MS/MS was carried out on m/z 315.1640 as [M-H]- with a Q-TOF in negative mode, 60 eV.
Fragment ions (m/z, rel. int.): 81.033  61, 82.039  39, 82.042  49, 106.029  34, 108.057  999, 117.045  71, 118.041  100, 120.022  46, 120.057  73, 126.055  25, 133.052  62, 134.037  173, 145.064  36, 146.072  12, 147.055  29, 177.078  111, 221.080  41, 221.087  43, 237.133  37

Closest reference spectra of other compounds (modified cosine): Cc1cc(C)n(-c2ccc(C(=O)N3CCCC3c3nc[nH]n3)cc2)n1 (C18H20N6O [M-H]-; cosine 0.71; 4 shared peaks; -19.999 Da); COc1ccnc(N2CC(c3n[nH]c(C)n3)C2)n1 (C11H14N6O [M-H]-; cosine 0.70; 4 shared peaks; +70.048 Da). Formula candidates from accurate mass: C14H22F2N4O2 (+0.6 ppm), C16H28O4S (+1.4 ppm), C11H23F3N4O3 (-3.0 ppm), C8H25ClN8O3 (-8.0 ppm), C12H24N6O2S (+9.9 ppm); 24 CHNOPSFCl formulas within 10 ppm. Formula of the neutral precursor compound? C14H22F2N4O2. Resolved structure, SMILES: CC1CC(C(F)F)n2ncc(C(=O)NC(CO)C(C)C)c2N1.
